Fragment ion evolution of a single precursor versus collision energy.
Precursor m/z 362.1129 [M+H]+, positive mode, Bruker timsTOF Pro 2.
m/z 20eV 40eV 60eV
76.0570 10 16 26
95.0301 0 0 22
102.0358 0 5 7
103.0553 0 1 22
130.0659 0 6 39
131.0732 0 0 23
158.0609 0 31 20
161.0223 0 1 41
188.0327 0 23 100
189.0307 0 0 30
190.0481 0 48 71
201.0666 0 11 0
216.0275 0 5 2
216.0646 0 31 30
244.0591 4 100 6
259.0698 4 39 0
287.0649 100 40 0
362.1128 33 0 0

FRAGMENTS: 287.0649 C12H10F3N2O3+; 158.0609 C7H9FNO2+; 131.0732 C9H9N+; 130.0659 C6H9FNO+; 76.0570 C3H7FN+
FORMULA: C15H15F4N3O3
SMILES: O=C(NC1CCN(c2cccc(OC(F)(F)F)c2)C1=O)N1CC(F)C1
